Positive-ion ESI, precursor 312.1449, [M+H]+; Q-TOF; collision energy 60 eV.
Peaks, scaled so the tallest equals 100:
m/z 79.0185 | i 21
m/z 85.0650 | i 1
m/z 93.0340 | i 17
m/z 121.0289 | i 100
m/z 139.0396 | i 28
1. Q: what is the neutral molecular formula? C15H21NO6
2. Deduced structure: OC(=O)c1cc(CN(C)C(=O)COCC2CCCO2)oc1C
